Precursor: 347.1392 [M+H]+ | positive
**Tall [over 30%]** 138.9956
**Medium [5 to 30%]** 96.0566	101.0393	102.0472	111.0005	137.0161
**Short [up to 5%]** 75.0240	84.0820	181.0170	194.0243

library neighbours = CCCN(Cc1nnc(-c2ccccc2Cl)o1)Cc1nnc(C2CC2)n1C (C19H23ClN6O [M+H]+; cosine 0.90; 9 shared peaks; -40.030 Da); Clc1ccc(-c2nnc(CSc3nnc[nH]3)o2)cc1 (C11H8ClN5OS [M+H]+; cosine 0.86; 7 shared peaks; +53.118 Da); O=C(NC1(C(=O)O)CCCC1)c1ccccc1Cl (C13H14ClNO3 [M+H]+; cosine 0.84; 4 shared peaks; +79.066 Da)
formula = C16H19ClN6O
fragments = 111.0005 C6H4Cl+, 96.0566 C4H6N3+
smiles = CCCN(Cc1nnc(-c2ccccc2Cl)o1)Cc1nncn1C
instrument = Bruker timsTOF Pro 2
collision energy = 60 eV
ccs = 184.5
